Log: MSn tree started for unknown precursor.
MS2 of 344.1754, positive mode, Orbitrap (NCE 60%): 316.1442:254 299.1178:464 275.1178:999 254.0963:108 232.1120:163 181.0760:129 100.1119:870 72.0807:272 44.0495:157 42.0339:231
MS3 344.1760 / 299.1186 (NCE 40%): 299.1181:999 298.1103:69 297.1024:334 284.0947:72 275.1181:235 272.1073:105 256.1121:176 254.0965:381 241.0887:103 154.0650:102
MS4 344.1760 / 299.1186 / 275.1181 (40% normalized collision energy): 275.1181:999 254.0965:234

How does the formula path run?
C22H22N3O+, minus C2H7N gives C20H15N2O+, minus C2 gives C18H15N2O+
Ion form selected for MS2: [M+H]+
Formula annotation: C22H21N3O
SMILES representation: c1(-c2ccc(C3(N)CCC3)cc2)ncc(C(N)=O)cc1-c1ccccc1
Identified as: AZD-26
